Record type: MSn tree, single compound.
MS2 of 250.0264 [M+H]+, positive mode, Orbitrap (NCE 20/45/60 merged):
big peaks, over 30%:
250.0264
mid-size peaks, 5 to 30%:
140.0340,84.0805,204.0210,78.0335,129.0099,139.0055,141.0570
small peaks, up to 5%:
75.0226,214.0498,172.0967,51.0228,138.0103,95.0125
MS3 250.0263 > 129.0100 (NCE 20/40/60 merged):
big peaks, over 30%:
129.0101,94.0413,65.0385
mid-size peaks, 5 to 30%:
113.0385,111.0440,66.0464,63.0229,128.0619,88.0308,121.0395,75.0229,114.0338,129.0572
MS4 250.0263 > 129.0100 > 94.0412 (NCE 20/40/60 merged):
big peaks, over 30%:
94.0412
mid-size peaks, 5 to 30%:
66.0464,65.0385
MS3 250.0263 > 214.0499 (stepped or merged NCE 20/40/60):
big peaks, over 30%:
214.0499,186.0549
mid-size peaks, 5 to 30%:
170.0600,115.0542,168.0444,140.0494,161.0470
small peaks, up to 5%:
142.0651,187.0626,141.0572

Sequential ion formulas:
C12H9ClNO3+ -(ClH)-> C12H8NO3+
1. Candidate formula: C12H8ClNO3
2. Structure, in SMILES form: O=C(O)c1ccc(=O)n(-c2cccc(Cl)c2)c1
